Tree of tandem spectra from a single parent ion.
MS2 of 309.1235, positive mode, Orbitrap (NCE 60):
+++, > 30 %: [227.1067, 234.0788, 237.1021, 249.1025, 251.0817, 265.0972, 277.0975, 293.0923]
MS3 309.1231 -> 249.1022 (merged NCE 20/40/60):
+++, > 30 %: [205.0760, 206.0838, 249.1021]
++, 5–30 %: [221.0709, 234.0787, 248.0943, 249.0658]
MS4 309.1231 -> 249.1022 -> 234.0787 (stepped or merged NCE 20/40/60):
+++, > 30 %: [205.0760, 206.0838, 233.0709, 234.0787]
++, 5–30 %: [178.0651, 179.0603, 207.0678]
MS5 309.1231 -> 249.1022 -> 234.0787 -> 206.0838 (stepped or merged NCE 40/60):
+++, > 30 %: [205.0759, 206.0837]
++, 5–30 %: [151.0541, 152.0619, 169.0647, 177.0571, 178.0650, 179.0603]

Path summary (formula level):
C18H17N2O3+ -(C2H4O2)-> C16H13N2O+ -(CH3)-> C15H10N2O+ -(CO)-> C14H10N2+
Which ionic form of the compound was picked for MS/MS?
[M+H]+
Candidate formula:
C18H16N2O3
Enter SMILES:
COc1ccc(-c2cncnc2-c2ccc(OC)cc2O)cc1
Annotated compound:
5-methoxy-2-[5-(4-methoxyphenyl)pyrimidin-4-yl]phenol
